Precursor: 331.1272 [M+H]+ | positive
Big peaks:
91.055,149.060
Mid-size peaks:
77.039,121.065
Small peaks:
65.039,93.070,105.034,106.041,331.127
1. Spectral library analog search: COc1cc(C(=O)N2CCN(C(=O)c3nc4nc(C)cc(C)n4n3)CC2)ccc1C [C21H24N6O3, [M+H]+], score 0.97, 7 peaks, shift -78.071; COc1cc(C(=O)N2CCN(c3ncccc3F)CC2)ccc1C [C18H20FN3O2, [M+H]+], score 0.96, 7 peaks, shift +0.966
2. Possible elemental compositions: C15H17F3N2O3 (+2.4 ppm), C17H18N2O5 (-5.0 ppm), C10H18ClF3N6O (+5.0 ppm), C11H24FN2O4PS (+6.3 ppm), C8H14F4N8O2 (+7.1 ppm); 67 CHNOPSFCl formulas within 10 ppm
3. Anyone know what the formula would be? C15H17F3N2O3
4. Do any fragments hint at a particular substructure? 105.034 = benzoyl, 77.039 = phenyl
5. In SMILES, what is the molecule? COc1cc(C(=O)N2CC(C(N)=O)C(C(F)(F)F)C2)ccc1C
6. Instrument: Bruker timsTOF Pro 2
7. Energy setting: stepped 20/40/60 eV
8. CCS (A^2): 171.0
